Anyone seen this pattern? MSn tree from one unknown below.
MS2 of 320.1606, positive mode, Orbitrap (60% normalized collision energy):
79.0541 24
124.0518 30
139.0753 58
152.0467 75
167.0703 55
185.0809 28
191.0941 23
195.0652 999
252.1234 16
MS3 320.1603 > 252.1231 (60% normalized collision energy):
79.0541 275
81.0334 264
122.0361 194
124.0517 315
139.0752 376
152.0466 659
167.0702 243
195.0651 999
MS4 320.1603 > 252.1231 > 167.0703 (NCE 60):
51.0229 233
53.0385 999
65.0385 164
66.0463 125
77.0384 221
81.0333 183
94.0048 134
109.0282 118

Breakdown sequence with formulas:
C16H22N3O4+ -(C3H4N2)-> C13H18NO4+ -(C4H7NO)-> C9H11O3+
Adduct: [M+H]+
Formula: C16H21N3O4
Smiles: COc1cc(C(=O)NCCCn2ccnc2)cc(OC)c1OC
Name: N-[3-(1H-imidazol-1-yl)propyl]-3,4,5-trimethoxybenzamide
